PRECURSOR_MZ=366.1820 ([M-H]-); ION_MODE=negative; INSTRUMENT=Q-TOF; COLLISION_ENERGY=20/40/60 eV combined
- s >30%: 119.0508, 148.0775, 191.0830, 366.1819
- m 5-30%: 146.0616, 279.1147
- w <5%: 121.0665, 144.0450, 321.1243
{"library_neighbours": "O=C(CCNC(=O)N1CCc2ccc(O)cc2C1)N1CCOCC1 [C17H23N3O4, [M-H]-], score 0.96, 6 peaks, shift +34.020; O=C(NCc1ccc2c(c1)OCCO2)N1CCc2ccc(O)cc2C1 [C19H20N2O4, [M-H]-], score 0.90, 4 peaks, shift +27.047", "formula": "C21H25N3O3", "groups": "amide; phenol; urea; benzene ring", "smiles": "CN(C)C(=O)CC(NC(=O)N1CCc2ccc(O)cc2C1)c1ccccc1"}
